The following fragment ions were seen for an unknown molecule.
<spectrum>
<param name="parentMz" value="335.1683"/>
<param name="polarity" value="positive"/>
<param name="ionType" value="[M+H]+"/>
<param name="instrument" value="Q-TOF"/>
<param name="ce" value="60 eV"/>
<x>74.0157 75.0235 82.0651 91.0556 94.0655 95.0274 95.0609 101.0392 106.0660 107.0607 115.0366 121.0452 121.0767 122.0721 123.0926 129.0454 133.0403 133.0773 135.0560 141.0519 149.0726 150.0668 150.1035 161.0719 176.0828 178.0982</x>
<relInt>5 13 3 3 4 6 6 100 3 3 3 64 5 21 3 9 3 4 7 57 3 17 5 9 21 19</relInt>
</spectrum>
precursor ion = C17H21F2N4O+
fragments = 176.0828 C9H10N3O+; 141.0519 C8H7F2+; 121.0452 C8H6F+
formula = C17H20F2N4O
groups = amide; tertiary amine; benzene ring; piperidine; imidazole; aryl fluoride
smiles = CC(c1c(F)cccc1F)N1CCC(c2nc(C(N)=O)c[nH]2)CC1
name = 2-{1-[1-(2,6-difluorophenyl)ethyl]piperidin-4-yl}-1H-imidazole-4-carboxamide
